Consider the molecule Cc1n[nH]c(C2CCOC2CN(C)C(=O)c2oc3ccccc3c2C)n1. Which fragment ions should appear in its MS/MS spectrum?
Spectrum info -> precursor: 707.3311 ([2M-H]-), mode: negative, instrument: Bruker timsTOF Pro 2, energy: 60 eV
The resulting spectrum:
m/z | intensidad | asignación
131.050 | 632 | C9H7O-
134.072 | 232 | C7H8N3-
136.089 | 101 | C7H10N3-
188.073 | 641 | C11H10NO2-
190.051 | 74 | 
353.161 | 1000 | C19H21N4O3-
CCS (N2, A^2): 256.0
